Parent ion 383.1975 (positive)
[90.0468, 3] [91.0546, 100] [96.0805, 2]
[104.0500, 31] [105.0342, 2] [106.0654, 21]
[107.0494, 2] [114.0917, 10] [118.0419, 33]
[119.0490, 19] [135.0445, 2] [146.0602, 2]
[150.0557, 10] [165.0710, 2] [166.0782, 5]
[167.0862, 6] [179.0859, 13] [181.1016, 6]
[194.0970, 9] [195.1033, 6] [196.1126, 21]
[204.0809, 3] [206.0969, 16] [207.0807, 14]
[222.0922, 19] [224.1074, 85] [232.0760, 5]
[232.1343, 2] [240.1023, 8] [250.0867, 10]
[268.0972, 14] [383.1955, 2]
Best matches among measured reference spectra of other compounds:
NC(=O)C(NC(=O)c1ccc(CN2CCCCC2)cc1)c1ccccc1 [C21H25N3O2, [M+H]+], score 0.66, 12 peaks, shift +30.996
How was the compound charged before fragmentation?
[M+H]+
Composition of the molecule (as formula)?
C22H26N2O4
Indicative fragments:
91.0546 = benzyl/tropylium
Proposed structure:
c1cc(CN2CC(C)OC(C)C2)ccc1C(=O)NC(C(=O)O)c1ccccc1
Instrument:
Bruker timsTOF Pro 2
Collision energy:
40 eV
Collision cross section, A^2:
208.8
